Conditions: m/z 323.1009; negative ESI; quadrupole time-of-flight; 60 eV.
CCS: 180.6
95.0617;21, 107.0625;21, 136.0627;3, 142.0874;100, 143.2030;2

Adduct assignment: [M-H]-. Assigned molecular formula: C16H15F3N2O2. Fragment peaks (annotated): 136.0627 C7H8N2O-. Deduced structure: CC(Oc1ccccc1C(F)(F)F)C(=O)NCc1ccncc1.
